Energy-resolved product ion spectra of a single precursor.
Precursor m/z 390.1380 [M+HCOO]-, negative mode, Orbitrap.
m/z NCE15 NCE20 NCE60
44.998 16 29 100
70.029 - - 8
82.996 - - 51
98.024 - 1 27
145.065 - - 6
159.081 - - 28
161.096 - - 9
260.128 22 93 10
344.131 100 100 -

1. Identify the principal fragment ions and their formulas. 344.131 C19H22NO3S-, 260.128 C15H18NO3-, 159.081 C11H11O-, 98.024 C4H4NO2-, 82.996 C4H3S-
2. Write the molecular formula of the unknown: C19H23NO3S
3. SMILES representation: CC(O)(CNC(=O)C1(c2ccccc2)CCOCC1)c1cccs1
